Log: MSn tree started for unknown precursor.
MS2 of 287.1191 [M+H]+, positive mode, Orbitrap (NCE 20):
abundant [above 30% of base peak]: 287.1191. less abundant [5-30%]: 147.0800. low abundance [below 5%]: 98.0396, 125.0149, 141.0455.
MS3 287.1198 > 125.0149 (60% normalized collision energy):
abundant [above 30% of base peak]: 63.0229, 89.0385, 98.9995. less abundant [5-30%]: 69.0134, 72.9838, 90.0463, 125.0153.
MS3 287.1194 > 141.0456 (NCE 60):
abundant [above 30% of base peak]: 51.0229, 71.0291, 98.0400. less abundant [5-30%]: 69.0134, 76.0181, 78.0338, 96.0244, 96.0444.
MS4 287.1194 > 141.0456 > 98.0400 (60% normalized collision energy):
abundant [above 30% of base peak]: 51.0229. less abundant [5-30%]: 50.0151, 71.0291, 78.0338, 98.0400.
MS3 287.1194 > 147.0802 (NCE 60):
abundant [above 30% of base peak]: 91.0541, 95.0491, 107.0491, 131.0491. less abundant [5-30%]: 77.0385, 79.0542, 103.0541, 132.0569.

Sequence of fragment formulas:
C16H16FN2O2+ -(C10H10O)-> C6H6FN2O+ -(CHNO)-> C5H5FN+
C16H16FN2O2+ -(C6H5FN2O)-> C10H11O+
{"formula": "C16H15FN2O2", "smiles": "O=C(NC1CCc2ccccc2OC1)c1ccncc1F"}
